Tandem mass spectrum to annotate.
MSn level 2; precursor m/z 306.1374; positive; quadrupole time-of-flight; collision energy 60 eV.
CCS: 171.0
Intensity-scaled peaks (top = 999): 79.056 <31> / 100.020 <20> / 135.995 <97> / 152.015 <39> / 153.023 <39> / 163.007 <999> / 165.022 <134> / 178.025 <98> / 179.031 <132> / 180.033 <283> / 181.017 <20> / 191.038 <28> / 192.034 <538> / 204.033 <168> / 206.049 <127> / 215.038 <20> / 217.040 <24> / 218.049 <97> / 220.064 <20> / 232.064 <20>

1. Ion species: [M+H]+
2. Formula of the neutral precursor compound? C16H20ClN3O
3. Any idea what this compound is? 2-[1-(6-chloro-1,8-naphthyridin-2-yl)azepan-4-yl]ethan-1-ol
4. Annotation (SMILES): OCCC1CCCN(c2ccc3cc(Cl)cnc3n2)CC1
